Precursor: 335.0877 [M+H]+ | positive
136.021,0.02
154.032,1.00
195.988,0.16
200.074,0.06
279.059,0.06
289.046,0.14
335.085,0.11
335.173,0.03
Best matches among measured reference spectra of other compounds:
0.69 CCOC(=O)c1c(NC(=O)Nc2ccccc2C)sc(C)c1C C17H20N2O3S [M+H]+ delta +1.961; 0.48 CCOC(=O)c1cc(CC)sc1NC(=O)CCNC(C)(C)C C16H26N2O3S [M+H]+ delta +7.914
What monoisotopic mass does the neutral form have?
334.0810
Candidate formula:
C16H18N2O2S2
What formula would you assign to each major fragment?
289.046 C14H13N2OS2+; 195.988 C8H6NOS2+; 154.032 C7H8NOS+
Proposed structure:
CCOC(=O)c1c(NC(=S)Nc2ccccc2)sc(C)c1C
Which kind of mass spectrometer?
Orbitrap ID-X
Which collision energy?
20% (normalized)
